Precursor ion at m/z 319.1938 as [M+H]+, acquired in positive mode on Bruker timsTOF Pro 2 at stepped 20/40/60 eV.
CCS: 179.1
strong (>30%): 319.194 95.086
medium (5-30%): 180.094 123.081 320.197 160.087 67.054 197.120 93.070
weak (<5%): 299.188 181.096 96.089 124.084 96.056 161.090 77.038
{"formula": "C17H23FN4O", "groups": "amide, aniline nitrogen, pyrrolidine", "smiles": "O=C(NCC1CC(F)CN1c1cccnn1)C1=CCCCCC1"}
